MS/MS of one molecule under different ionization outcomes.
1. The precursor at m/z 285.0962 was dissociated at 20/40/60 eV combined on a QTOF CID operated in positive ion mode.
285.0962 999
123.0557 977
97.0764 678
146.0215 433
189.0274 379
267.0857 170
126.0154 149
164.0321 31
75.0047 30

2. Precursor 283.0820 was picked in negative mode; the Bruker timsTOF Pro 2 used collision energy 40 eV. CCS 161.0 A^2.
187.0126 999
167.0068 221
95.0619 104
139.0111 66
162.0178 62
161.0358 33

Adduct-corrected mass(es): 284.0889 from 285.0962 as [M+H]+, 284.0893 from 283.0820 as [M-H]-.
{"formula": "C12H11F3N4O", "fragments": "from the [M-H]- precursor, 187.0126 C7H2F3N2O-; 167.0068 C7HF2N2O-; 139.0111 C6HF2N2-; 95.0619 C5H7N2-", "smiles": "Cc1cc(C(=O)Nc2cc(C(F)(F)F)ccn2)n(C)n1", "name": "1,3-dimethyl-N-[4-(trifluoromethyl)pyridin-2-yl]-1H-pyrazole-5-carboxamide"}
